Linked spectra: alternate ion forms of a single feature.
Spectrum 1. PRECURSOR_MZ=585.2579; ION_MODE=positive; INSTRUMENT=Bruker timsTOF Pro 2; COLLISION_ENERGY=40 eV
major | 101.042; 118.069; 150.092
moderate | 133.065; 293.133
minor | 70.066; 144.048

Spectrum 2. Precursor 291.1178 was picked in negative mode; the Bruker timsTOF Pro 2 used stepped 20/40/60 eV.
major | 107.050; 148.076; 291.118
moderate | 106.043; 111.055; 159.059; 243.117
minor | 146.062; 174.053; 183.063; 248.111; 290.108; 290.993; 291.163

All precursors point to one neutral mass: 292.1253 from 585.2579 as [2M+H]+; 292.1251 from 291.1178 as [M-H]-.
Assigned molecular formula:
C15H20N2O2S
Can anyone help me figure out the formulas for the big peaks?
from the [2M+H]+ precursor, 150.092 C9H12NO+, 133.065 C9H9O+, 118.069 C5H12NS+, 101.042 C5H9S+
Identify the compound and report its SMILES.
CSC1(CNC(=O)NC2COc3ccccc3C2)CC1
